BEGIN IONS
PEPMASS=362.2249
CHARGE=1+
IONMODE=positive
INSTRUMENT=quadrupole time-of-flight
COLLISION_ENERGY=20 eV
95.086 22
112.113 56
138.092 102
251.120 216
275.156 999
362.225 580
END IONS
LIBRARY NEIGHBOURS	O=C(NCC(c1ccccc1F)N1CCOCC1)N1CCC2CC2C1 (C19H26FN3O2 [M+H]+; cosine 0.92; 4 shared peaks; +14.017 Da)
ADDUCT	[M+H]+
FORMULA	C20H28FN3O2
PRECURSOR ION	C20H29FN3O2+
NAME	3-cyclopropyl-N-[2-(2-fluorophenyl)-2-(morpholin-4-yl)ethyl]pyrrolidine-1-carboxamide
SMILES	O=C(NCC(c1ccccc1F)N1CCOCC1)N1CCC(C2CC2)C1
